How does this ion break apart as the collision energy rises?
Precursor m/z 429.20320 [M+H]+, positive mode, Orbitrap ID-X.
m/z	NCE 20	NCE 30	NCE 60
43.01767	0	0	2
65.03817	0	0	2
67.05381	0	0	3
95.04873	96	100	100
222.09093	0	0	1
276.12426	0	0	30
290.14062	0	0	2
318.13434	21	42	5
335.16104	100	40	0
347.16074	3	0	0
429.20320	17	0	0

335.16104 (C18H19N6O+) rules the low-energy spectrum, and 95.04873 (C6H7O+) rules the high-energy one.
- Formula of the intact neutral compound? C24H24N6O2
- Top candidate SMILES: Cc1ccc(CNC(=O)CCc2nnc3c4cc(-c5ccc(C)c(C)c5)nn4ccn23)o1
